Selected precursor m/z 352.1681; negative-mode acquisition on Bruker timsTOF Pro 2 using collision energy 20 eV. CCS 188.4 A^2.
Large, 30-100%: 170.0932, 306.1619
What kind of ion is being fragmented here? [M+HCOO]-
Deduce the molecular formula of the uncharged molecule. C16H22FN3O2
Q: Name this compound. 1-[2-(4-fluoro-2-methylphenyl)ethyl]-3-(1-methyl-6-oxopiperidin-3-yl)urea
Structure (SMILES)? Cc1cc(F)ccc1CCNC(=O)NC1CCC(=O)N(C)C1
